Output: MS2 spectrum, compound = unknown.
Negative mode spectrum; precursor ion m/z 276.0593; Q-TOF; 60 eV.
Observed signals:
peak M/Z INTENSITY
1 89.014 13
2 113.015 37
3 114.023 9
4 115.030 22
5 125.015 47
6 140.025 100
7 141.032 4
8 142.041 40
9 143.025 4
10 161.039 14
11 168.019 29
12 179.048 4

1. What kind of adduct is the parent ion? [M-H]-
2. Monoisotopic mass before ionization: 277.0663
3. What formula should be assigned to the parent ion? C13H8F2N3O2-
4. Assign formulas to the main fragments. 168.019 C9H2N3O-; 143.025 C8H3N2O-; 142.041 C8H4N3-; 140.025 C8H2N3-; 115.030 C7H3N2-; 114.023 C7H2N2-; 113.015 C7HN2-
5. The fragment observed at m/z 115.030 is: C7H3N2-
6. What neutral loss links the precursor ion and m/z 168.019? C4H6F2O
7. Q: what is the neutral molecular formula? C13H9F2N3O2
8. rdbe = 10
9. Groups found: amide; benzene ring; furan; imidazole
10. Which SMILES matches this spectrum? O=C(Nc1ccc2[nH]c(C(F)F)nc2c1)c1ccco1
11. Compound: N-[2-(difluoromethyl)-1H-1,3-benzodiazol-5-yl]furan-2-carboxamide
